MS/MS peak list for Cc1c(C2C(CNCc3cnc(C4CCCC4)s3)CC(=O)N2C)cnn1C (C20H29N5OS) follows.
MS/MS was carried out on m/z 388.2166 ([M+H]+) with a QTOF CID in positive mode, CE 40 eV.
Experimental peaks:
high, above 30% of base peak: 166.0692 [C9H12NS+]	98.0067 [C4H4NS+]	195.0960 [C10H15N2S+]	194.1296 [C10H16N3O+]
mid, 5-30%: 135.0926 [C8H11N2+]	149.0426 [C9H9S+]	124.0222 [C6H6NS+]	100.0224 [C4H6NS+]	163.0873 [C9H11N2O+]	133.0893 [C9H11N+]	88.0222	154.0698 [C8H12NS+]	132.0814 [C9H10N+]
low, below 5%: 79.0549	105.0703	206.1294 [C11H16N3O+]	98.0609 [C5H8NO+]	115.0550
CCS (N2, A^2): 195.8
